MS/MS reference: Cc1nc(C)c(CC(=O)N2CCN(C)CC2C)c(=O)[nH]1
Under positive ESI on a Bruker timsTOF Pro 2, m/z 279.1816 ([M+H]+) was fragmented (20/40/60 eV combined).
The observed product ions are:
{"peaks": [[137.072, 100, "C7H9N2O+"], [115.124, 41, "C6H15N2+"], [165.067, 33, "C8H9N2O2+"], [279.183, 13, "C14H23N4O2+"], [96.045, 7, "C5H6NO+"]]}
CCS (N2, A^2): 230.1
